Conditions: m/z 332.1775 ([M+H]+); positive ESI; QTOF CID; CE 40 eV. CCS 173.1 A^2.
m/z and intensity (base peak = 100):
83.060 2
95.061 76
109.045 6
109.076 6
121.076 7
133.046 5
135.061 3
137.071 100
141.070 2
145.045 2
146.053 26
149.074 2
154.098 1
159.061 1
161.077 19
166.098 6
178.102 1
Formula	C18H22FN3O2
Smiles	Cn1nccc1CCC(=O)NCC1CCOC1c1ccc(F)cc1
